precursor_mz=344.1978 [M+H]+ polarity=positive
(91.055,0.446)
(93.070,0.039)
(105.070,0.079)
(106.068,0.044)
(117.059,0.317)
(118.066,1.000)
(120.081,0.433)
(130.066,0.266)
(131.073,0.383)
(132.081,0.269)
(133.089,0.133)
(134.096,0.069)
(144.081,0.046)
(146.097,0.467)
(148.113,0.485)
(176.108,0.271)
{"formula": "C19H25N3O3", "fragments": "148.113 C10H14N+, 146.097 C10H12N+, 118.066 C8H8N+", "smiles": "Cc1noc(C)c1CC(=O)N(C)Cc1ccccc1N1CCOCC1", "instrument": "Bruker timsTOF Pro 2", "collision_energy": "60 eV", "ccs": "175.0"}
